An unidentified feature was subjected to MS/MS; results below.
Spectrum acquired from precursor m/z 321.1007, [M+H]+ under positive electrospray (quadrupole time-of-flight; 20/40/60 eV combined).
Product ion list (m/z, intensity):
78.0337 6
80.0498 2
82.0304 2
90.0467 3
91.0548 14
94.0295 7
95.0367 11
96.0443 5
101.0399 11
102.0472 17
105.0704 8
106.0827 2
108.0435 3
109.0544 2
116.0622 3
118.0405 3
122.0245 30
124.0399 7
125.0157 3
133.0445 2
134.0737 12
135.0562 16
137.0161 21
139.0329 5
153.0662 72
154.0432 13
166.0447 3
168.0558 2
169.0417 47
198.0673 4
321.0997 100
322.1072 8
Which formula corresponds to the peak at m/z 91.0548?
C7H7+
What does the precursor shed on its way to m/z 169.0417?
C7H8N2O2
Any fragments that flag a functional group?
91.0548 = benzyl/tropylium
Empirical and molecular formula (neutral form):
C16H17ClN2O3
Which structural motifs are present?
amide, methoxy, benzene ring, pyridine, aryl chloride
Which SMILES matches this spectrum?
COCC(c1ccc(Cl)cc1)N(C)C(=O)c1ccc(O)nc1
Molecule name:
N-[1-(4-chlorophenyl)-2-methoxyethyl]-6-hydroxy-N-methylpyridine-3-carboxamide
